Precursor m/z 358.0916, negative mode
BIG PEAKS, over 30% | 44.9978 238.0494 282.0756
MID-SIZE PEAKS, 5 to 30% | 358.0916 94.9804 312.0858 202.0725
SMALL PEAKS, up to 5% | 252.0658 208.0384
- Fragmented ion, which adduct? [M+HCOO]-
- Exact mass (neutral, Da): 313.0942
- Which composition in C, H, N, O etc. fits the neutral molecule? C12H16ClN5O3
- Which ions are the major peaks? 312.0858 C12H15ClN5O3-, 282.0756 C11H13ClN5O2-, 252.0658 C10H11ClN5O-
- Neutral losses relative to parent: CH2O2 (formic acid from the adduct) to 312.0858
- What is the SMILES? C1CN(c2nc3c(Cl)ncn(CC(O)CO)c-3n2)CCO1
- What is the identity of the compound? 3-[6-chloro-8-(4-morpholinyl)-3H-purin-3-yl]-1,2-propanediol
- Which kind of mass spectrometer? Orbitrap ID-X
- Which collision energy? merged NCE 15/20/60
